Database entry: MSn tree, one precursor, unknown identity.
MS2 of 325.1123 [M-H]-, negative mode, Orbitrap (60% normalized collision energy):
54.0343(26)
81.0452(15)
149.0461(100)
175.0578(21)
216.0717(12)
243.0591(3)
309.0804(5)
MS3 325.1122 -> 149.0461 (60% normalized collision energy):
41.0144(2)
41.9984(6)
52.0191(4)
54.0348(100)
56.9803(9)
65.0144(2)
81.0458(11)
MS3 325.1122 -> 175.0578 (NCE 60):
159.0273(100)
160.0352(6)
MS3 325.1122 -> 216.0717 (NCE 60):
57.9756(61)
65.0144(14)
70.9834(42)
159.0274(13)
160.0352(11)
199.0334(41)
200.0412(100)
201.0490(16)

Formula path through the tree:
C17H17N4OS- -(C5H5N2O)-> C12H12N2S-
- Which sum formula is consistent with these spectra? C17H18N4OS
- Any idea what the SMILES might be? CC(C)c1ccc(-c2csc(NC(=O)c3ccnn3C)n2)cc1
